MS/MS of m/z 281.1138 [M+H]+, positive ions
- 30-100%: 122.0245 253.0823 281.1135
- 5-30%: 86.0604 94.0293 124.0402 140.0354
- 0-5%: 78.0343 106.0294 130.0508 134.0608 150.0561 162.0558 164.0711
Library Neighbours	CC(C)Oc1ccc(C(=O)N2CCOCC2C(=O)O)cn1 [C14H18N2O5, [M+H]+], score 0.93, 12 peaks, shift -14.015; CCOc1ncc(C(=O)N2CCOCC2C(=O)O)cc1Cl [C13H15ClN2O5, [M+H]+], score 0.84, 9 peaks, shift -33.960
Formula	C13H16N2O5
Fragments	253.0823 C11H13N2O5+; 140.0354 C6H6NO3+; 124.0402 C6H6NO2+; 122.0245 C6H4NO2+; 94.0293 C5H4NO+
Smiles	C1COCC(C(=O)O)N1C(=O)c1ccc(OCC)nc1
Instrument	Bruker timsTOF Pro 2
Collision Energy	stepped 20/40/60 eV
Ccs	165.7
